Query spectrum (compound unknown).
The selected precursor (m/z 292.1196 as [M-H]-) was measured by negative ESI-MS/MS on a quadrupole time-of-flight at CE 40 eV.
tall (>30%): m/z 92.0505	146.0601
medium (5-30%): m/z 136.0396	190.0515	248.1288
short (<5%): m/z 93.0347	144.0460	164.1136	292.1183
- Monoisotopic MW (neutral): 293.1263
- Write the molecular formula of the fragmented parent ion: C15H18NO5-
- Best-fit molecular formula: C15H19NO5
- RDBE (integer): 7
- Structure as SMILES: CC(OCC1CCCO1)C(=O)Nc1ccc(C(=O)O)cc1
- Can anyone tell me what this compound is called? 4-{2-[(oxolan-2-yl)methoxy]propanamido}benzoic acid
